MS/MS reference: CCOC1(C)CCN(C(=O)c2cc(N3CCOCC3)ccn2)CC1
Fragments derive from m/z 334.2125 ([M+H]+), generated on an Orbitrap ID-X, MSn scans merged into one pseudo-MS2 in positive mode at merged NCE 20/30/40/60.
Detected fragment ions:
- abundant, > 30 %: 181.097	220.108	288.171
- less abundant, 5–30 %: 81.070	92.049	208.108	209.092	334.213
- low abundance, ≤ 5 %: 79.054	135.092	137.071	208.087
